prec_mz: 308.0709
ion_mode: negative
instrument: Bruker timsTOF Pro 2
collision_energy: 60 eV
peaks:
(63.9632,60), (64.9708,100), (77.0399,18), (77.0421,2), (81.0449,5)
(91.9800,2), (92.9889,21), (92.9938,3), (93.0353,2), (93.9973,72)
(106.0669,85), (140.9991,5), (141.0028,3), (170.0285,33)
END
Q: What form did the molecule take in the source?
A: [M-H]-
Q: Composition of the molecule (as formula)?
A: C13H15N3O4S
Q: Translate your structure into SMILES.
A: CN(Cc1cnn(C)c1)S(=O)(=O)c1cccc(C(=O)O)c1
